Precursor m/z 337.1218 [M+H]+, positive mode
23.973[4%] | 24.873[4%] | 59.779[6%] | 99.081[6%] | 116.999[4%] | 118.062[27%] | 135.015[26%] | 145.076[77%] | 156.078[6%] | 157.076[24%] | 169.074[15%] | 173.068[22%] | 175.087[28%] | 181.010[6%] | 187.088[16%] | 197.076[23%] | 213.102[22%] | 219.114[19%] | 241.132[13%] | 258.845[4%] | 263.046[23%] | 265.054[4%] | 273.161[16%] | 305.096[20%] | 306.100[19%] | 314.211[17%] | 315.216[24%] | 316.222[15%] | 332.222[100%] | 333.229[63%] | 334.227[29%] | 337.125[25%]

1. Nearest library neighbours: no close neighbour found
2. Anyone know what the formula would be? C16H20N2O4S
3. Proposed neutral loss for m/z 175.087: C6H10O3S
4. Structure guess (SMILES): COC(CS(=O)(=O)Nc1cccc(-c2ncco2)c1C)C1CC1
5. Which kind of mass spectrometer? Bruker timsTOF Pro 2
6. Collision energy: 20/40/60 eV combined
7. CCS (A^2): 256.2
